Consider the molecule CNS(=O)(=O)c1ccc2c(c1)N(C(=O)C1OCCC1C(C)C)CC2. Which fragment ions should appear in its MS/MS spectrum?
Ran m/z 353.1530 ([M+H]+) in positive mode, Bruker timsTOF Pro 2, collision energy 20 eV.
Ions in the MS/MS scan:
> 30 %: 113.096. 5–30 %: 83.085, 95.086, 213.070, 353.153. ≤ 5 %: 258.149.
Collision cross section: 185.2
